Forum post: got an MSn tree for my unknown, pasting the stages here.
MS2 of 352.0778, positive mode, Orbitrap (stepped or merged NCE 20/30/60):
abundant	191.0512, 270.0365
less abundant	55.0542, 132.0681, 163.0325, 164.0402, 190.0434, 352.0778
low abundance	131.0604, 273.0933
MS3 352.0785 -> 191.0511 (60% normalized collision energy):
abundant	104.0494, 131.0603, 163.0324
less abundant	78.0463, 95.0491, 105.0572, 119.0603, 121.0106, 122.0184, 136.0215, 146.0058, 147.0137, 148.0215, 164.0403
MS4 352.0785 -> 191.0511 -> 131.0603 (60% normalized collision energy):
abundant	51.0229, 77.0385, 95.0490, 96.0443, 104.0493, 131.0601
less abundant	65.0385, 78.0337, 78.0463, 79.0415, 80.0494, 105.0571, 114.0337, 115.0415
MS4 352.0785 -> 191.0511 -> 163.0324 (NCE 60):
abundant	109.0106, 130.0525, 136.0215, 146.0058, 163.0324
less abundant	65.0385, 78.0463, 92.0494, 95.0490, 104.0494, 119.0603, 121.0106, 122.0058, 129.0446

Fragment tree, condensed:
C15H18N3O3S2+ -(C6H9O3S)-> C9H9N3S+ -(CH2N)-> C8H7N2S+
1. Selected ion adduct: [M+H]+
2. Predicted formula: C15H17N3O3S2
3. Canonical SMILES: C=CCCC(=O)Nc1nc(-c2ccc(NS(C)(=O)=O)cc2)cs1
4. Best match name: N-[4-(4-methanesulfonamidophenyl)-1,3-thiazol-2-yl]pent-4-enamide
